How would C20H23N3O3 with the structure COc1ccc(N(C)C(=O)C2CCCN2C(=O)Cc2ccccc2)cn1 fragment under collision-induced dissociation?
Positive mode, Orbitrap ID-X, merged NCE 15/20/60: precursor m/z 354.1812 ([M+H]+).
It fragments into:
# Less abundant
91.0540 [C7H7+]
# Abundant
70.0649 [C4H8N+] / 188.1071 [C12H14NO+] / 216.1022 [C13H14NO2+]
